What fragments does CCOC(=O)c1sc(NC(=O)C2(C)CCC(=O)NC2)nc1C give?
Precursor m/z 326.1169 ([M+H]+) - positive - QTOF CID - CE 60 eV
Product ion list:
strong (>30%): 159.0227 185.0019 [C6H5N2O3S+]
medium (5-30%): 73.0114 88.0218 112.0761 [C6H10NO+] 114.0011 [C4H4NOS+] 115.0329 [C4H7N2S+] 141.0123 [C5H5N2OS+] 171.0228
weak (<5%): 84.0816 [C5H10N+] 100.0215 [C4H6NS+] 113.0176 [C4H5N2S+] 144.0126 [C5H6NO2S+] 169.0076 [C6H5N2O2S+] 187.0548 [C7H11N2O2S+] 195.0228 [C8H7N2O2S+] 209.0393 [C9H9N2O2S+] 211.0544 [C9H11N2O2S+]
